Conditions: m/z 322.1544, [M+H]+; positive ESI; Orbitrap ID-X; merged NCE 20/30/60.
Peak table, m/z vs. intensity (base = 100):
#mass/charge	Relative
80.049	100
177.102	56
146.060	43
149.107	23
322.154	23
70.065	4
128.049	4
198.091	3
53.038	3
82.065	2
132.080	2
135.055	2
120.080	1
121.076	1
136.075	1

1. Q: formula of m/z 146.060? C9H8NO+
2. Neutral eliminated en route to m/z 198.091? C6H8N2O
3. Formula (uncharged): C19H19N3O2
4. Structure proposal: O=C(Cn1cccc1)N1CCC(Oc2ccc3ccccc3n2)C1
